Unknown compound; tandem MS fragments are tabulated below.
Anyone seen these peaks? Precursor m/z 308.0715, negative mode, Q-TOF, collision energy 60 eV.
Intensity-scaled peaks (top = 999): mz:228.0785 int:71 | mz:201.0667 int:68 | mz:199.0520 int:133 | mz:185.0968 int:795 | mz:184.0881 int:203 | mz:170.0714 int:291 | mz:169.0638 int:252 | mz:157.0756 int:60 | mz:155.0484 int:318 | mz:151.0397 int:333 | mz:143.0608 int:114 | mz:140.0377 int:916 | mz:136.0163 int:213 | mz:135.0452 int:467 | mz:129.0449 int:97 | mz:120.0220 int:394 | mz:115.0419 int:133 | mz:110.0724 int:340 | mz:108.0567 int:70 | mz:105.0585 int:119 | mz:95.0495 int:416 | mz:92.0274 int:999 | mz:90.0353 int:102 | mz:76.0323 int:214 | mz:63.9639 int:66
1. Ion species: [M-H]-
2. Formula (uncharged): C13H15N3O4S
3. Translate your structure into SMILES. COC(=O)c1ccc(S(=O)(=O)Nc2cc(C)nn2C)cc1
